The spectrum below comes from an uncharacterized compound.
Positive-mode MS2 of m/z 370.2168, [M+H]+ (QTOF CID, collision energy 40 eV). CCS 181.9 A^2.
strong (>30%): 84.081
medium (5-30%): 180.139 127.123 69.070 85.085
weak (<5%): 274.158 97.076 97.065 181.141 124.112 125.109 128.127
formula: C18H31N3O3S
smiles: O=C(C1CCCC1)N1CCCC(S(=O)(=O)N2CCN(C3CC3)CC2)C1
name: 1-[(1-cyclopentanecarbonylpiperidin-3-yl)sulfonyl]-4-cyclopropylpiperazine
